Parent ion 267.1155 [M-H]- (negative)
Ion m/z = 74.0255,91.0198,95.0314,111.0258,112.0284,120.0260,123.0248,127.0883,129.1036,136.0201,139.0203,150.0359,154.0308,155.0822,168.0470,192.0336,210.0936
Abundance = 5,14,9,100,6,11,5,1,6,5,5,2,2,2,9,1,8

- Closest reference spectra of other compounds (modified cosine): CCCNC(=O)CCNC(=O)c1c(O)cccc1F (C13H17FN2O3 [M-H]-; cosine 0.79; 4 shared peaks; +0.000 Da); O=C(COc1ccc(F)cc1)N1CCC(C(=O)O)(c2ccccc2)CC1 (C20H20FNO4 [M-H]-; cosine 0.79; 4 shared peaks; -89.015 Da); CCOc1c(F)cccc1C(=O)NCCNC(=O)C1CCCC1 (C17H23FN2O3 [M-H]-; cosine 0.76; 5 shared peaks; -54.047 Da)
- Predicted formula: C13H17FN2O3
- Top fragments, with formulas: 168.0470 C8H7FNO2-, 129.1036 C6H13N2O-, 120.0260 C7H3FN-, 111.0258 C6H4FO-, 95.0314 C6H4F-
- What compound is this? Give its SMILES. CC(C)CNC(=O)CNC(=O)c1cc(F)ccc1O
- Exam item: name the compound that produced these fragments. 2-[(5-fluoro-2-hydroxyphenyl)formamido]-N-(2-methylpropyl)acetamide
- Instrument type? Bruker timsTOF Pro 2
- Collision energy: 40 eV
- Collision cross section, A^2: 160.4
